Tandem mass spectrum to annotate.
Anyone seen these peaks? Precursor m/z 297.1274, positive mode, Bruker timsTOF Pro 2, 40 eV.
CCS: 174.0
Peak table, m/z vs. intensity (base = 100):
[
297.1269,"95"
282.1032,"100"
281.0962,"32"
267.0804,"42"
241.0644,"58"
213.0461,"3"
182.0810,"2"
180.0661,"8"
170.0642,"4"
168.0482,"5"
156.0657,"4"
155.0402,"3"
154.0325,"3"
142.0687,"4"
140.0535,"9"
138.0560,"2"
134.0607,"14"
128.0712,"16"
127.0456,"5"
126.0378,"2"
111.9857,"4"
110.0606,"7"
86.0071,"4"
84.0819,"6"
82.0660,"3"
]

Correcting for [M+H]+, the parent compound comes out at 297.1274 - 1.0073 = 296.1201 Da.
With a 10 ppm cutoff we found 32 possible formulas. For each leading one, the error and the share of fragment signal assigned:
C14H20N2O3S +2.2 ppm, 97%
C9H21ClN6OS +5.1 ppm, 84%
C8H21N6O2PS +5.7 ppm, 92%
Most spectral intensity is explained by C14H20N2O3S; it sits at +2.2 ppm with RDBE 6.
Fragment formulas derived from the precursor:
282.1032 C13H18N2O3S+, loss of a methyl radical (CH3)
281.0962 C13H17N2O3S+, loss of CH4
267.0804 C12H15N2O3S+, loss of C2H6
241.0644 C10H13N2O3S+, loss of butene (C4H8)
128.0712 C6H10NO2+, loss of C8H11NOS
For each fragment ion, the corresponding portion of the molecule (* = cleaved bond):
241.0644 *c1ncc(C(=O)N2CCC(C(=O)O)CC2)s1
128.0712 *N1CCC(C(=O)O)CC1
It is 1-(2-tert-butyl-1,3-thiazole-5-carbonyl)piperidine-4-carboxylic acid, C14H20N2O3S; SMILES string CC(C)(C)c1ncc(C(=O)N2CCC(C(=O)O)CC2)s1.
